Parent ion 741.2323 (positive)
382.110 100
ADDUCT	[2M+Na]+
NEUTRAL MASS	359.1203
FORMULA	C16H22FNO5S
INSTRUMENT	Bruker timsTOF Pro 2
COLLISION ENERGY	40 eV
CCS	265.7
